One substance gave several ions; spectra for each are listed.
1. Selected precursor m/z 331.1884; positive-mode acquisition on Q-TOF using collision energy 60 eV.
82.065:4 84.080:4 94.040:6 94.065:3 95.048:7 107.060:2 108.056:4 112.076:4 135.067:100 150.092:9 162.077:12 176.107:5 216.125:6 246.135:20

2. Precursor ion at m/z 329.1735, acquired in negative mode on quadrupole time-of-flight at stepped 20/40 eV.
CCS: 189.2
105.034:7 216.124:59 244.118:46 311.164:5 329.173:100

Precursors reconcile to 330.1811 from 331.1884 as [M+H]+; 330.1808 from 329.1735 as [M-H]-.
{"formula": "C16H22N6O2", "fragments": "from the [M-H]- precursor, 311.164 C16H19N6O-, 216.124 C11H14N5-, 105.034 C7H5O-", "smiles": "Cc1nc2ccc(N3CCC(C(O)C(=O)NC4CC4)CC3)nn2n1"}
